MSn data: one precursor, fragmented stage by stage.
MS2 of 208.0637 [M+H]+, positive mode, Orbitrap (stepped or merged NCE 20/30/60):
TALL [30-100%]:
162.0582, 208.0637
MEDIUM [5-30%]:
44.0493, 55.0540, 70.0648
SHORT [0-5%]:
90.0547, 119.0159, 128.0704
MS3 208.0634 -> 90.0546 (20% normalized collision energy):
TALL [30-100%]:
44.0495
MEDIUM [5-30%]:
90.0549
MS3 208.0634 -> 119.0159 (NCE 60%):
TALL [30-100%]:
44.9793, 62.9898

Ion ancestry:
C7H14NO4S+ -(C4H6O2S)-> C3H8NO2+
C7H14NO4S+ -(C3H7NO2)-> C4H7O2S+
Formula: C7H13NO4S
Smiles: CN(CC(=O)O)C1CCS(=O)(=O)C1
